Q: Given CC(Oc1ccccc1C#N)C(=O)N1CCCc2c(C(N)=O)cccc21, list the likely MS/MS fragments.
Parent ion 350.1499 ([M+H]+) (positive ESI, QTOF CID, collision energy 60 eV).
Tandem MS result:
91.055=11, 105.071=6
106.066=12, 115.055=10
117.058=40, 120.045=8
130.066=40, 131.073=39
132.081=100, 143.074=11
144.081=10, 146.061=10
158.060=9, 158.097=26
160.076=9, 172.077=5
173.072=5, 173.083=5
186.091=7, 188.108=17
CCS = 177.1
